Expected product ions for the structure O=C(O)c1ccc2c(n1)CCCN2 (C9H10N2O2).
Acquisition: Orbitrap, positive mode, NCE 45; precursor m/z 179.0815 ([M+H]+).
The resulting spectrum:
intense [over 30%] at m/z 133.0757 [C8H9N2+], 151.0863 [C8H11N2O+].
moderate [5 to 30%] at m/z 86.0033, 106.0648 [C7H8N+], 179.0814 [C9H11N2O2+].
faint [up to 5%] at m/z 79.0539, 105.0444 [C6H5N2+].
